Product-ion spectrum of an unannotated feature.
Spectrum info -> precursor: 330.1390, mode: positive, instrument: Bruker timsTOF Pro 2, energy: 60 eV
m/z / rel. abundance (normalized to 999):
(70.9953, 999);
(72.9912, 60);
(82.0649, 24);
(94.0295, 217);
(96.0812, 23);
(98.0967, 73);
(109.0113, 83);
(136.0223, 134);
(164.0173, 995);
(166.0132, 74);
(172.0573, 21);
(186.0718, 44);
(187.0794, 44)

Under [M+H]+, neutral M equals 330.1390 - 1.0073 = 329.1317 Da.
Accurate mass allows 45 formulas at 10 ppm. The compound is C16H19N5OS (+2.1 ppm, 10 rings plus double bonds).
My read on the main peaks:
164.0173 C8H6NOS+, loss of C8H14N4
136.0223 C7H6NS+, loss of C9H14N4O
98.0967 C6H12N+, loss of C10H8N4OS
Annotated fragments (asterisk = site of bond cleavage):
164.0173 *Cc1csc(-c2ccco2)n1
This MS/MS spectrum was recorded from c1coc(-c2nc(CN3CCCCC3Cn3cncn3)cs2)c1, which has the formula C16H19N5OS.
